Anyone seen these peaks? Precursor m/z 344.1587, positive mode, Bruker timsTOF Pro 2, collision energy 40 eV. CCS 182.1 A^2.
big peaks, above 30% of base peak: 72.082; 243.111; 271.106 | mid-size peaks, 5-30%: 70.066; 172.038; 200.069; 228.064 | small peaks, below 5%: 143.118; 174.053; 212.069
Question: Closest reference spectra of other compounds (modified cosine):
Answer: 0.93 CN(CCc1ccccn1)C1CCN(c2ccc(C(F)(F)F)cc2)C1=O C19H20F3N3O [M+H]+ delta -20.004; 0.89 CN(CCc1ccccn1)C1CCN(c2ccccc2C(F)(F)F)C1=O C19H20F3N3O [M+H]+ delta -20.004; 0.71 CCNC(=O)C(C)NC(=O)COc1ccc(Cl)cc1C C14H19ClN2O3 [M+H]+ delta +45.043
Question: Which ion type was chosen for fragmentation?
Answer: [M+H]+
Question: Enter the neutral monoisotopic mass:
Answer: 343.1508
Question: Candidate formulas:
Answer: C17H24F2NO2P (+0.4 ppm), C16H20F3N3O2 (+1.9 ppm), C14H19F6N3 (+9.1 ppm), C19H17N7 (-9.1 ppm); 52 CHNOPSFCl formulas within 10 ppm
Question: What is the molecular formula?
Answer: C16H20F3N3O2
Question: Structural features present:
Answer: amide, lactam, tertiary amine, benzene ring, trifluoromethyl
Question: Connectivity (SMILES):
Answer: C(CC(=O)NC)N(C)C1CCN(c2ccc(C(F)(F)F)cc2)C1=O
